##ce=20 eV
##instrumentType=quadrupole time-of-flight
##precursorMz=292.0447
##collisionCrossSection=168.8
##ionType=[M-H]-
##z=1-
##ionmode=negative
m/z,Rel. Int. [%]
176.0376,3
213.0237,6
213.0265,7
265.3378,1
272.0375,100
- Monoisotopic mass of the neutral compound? 293.0522
- Top-ranked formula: C14H12FNO3S
- Connectivity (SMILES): COC(=O)c1ccc(F)c(NC(=O)Cc2cccs2)c1
